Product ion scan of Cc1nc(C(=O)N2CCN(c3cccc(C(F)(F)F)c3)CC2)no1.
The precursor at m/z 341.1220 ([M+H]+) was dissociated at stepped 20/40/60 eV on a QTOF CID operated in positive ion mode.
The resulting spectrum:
145.0267 [26](C7H4F3+) 166.0469 [20] 172.0374 [31](C8H5F3N+) 188.0684 [25](C9H9F3N+) 200.0686 [24](C10H9F3N+) 215.0804 [16] 227.0796 [65](C11H10F3N2+) 229.0943 [28](C11H12F3N2+) 257.0901 [76](C12H12F3N2O+) 282.0854 [36] 299.1121 [100](C13H14F3N4O+) 341.1227 [17](C15H16F3N4O2+)
Ion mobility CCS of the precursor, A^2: 178.6
